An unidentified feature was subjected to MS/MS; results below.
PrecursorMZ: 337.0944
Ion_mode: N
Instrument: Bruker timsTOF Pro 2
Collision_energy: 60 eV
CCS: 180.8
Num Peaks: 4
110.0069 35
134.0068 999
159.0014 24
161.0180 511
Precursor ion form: [M-H]-
Formula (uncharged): C15H16F2N4OS
Functional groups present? urea; pyridine; pyrrolidine; thiazole
Structure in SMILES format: C(=O)(NCc1nc(-c2ccncc2)cs1)N1CCCC1C(F)F
